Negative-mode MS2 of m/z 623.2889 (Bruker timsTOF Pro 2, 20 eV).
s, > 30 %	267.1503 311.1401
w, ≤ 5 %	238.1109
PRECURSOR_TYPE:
[2M-H]-
Formula:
C18H20N2O3
Parent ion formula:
C36H39N4O6-
Fragment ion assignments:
311.1401 C18H19N2O3-; 267.1503 C17H19N2O-
Chemical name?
2-(7-ethoxy-1,2,3,4-tetrahydroisoquinolin-2-yl)-2-(pyridin-3-yl)acetic acid
Annotation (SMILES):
CCOc1ccc2c(c1)CN(C(C(=O)O)c1cccnc1)CC2
